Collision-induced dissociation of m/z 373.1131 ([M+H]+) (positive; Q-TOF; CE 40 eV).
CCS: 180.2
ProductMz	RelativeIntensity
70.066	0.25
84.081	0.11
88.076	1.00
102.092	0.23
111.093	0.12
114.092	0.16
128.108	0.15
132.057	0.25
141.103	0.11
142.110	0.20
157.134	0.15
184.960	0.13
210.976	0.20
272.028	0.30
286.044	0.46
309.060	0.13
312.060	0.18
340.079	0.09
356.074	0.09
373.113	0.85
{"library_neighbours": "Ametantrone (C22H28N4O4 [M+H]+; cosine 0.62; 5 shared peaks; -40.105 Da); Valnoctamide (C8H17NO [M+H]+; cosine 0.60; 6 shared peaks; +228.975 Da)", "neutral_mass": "372.1049", "formula": "C16H25BrN2O3", "fragments": "286.044 C12H17BrNO2+, 272.028 C11H15BrNO2+, 132.057 C9H8O+, 88.076 C4H10NO+, 70.066 C4H8N+", "smiles": "CC1CN(CC(O)COc2cccc(Br)c2)CCN1CCO"}
